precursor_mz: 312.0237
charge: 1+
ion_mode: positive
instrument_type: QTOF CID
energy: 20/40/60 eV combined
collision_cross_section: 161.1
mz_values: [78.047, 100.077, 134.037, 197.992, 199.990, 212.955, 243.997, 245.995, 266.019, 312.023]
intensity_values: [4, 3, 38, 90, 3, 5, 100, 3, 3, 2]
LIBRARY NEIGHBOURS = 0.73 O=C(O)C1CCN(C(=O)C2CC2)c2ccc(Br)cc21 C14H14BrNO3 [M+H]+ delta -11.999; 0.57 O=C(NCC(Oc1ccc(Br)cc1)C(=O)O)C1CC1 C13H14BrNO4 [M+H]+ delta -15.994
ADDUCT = [M+H]+
FORMULA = C13H14BrNO3
FRAGMENTS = 243.997 C9H11BrNO2+, 212.955 C8H6BrO2+, 197.992 C8H9BrN+, 134.037 C8H6O2+, 78.047 C6H6+
SMILES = CN(C(=O)C1CC1)C(C(=O)O)c1cccc(Br)c1
